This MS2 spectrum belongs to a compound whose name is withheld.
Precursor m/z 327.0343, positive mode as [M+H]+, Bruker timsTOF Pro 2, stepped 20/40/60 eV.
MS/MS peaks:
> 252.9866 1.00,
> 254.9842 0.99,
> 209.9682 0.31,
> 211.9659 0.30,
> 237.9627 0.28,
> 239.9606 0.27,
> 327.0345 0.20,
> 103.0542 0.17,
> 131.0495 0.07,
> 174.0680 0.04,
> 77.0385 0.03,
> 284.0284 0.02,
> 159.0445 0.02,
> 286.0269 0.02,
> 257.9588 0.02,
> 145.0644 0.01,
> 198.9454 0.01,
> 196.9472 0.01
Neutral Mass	326.0266
Precursor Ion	C13H16BrN2O3+
Fragments	252.9866 C11H10BrO2+, 237.9627 C10H7BrO2+, 209.9682 C9H7BrO+
Formula	C13H15BrN2O3
Rdbe	7
Groups	methoxy; urea; benzene ring; aryl bromide
Name	4-bromo-6-methoxy-9,10-dimethyl-8-oxa-10,12-diazatricyclo[7.3.1.0,2,7]trideca-2(7),3,5-trien-11-one
Smiles	COc1cc(Br)cc2c1OC1(C)CC2NC(=O)N1C
